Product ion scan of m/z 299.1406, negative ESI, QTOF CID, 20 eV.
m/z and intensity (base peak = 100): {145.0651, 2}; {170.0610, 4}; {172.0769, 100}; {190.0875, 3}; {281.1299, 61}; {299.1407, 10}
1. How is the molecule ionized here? [M-H]-
2. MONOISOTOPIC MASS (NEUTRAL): 300.1474
3. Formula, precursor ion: C17H19N2O3-
4. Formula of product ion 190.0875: C11H12NO2-
5. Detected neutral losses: H2O (water) to 281.1299
6. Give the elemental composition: C17H20N2O3
7. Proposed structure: Cc1noc(C)c1CNC(=O)C1(O)CCc2ccccc2C1
